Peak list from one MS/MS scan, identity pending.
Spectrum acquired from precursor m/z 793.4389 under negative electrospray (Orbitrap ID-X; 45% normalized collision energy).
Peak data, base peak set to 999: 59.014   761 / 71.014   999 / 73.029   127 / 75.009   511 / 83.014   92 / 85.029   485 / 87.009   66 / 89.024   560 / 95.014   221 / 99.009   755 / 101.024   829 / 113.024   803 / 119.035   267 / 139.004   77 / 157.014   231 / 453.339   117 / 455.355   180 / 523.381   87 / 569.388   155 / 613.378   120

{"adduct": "[M-H]-", "formula": "C42H66O14", "class": "Prenol lipids", "smiles": "CC1(C)CCC2(C(=O)O)CCC3(C)C(=CCC4C5(C)CCC(OC6OC(C(=O)O)C(O)C(O)C6OC6OC(CO)C(O)C(O)C6O)C(C)(C)C5CCC43C)C2C1", "name": "Zingibroside R1", "main_family": "Araliaceae"}
